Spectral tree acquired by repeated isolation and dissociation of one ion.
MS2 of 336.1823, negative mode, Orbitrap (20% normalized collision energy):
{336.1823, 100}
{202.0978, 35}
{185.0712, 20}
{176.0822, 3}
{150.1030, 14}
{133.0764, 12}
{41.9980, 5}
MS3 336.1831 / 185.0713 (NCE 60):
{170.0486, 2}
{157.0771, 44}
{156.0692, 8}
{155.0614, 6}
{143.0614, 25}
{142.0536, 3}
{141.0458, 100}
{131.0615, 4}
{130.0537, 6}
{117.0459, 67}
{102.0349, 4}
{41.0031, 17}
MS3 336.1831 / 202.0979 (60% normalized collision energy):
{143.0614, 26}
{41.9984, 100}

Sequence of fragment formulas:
C19H22N5O-, minus C8H13N3 gives C11H9N2O-
C19H22N5O-, minus C8H10N2 gives C11H12N3O-
Adduct	[M-H]-
Formula	C19H23N5O
Smiles	CCc1nc2ccccc2n1CC(=O)N1CCCCC1c1ncc[nH]1
